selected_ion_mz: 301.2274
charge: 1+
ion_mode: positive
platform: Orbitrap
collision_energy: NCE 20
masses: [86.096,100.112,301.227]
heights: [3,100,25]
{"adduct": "[M+H]+", "candidate_formulas": "C19H28N2O (-0.1 ppm), C9H26F2N8O (+1.2 ppm), C16H29FN2O2 (-3.9 ppm), C14H28F4N2 (+4.2 ppm)", "formula": "C19H28N2O", "fragments": "100.112 C6H14N+", "name": "2-(diethylamino)-N-(1,2,3,5,6,7-hexahydro-s-indacen-4-yl)propanamide", "smiles": "CCN(CC)C(C)C(=O)Nc1c2c(cc3c1CCC3)CCC2"}
